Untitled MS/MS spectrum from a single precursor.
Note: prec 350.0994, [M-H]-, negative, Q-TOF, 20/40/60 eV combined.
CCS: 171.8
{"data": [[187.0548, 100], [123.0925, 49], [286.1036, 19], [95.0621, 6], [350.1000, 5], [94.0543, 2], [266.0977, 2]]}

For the [M-H]- case the neutral comes to 350.0994 + 1.0073 = 351.1067 Da.
Against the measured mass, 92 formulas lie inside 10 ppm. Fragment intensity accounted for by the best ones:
C11H13F4N7O2 0.0 ppm, 100%
C13H19F2N3O4S +0.7 ppm, 100%
C16H13N7O3 -3.7 ppm, 100%
Although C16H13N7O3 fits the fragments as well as C13H19F2N3O4S does, the formula is C13H19F2N3O4S (+0.7 ppm, RDBE 5).
Proposed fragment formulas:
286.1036 C12H17FN3O2S-, loss of CHFO2
187.0548 C7H11N2O2S-, loss of C6H7F2NO2
123.0925 C7H11N2-, loss of C6H7F2NO4S
Interpreted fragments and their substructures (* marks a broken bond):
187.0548 *S(=O)(=O)c1c(C)nn(CC)c1C
123.0925 *c1c(C)nn(CC)c1C
Compound: CCn1nc(C)c(S(=O)(=O)N2CCC(C(=O)O)C(F)(F)C2)c1C; Formula: C13H19F2N3O4S
